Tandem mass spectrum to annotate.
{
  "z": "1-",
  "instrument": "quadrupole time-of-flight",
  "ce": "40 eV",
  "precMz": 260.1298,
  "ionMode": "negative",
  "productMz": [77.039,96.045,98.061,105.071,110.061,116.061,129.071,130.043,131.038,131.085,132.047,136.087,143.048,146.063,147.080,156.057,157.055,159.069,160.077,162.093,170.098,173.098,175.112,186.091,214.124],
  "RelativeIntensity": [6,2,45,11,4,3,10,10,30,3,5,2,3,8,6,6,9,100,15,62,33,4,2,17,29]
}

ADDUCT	[M-H]-
FORMULA	C15H19NO3
SMILES	CCc1ccccc1C(=O)N(CC(=O)O)CC1CC1
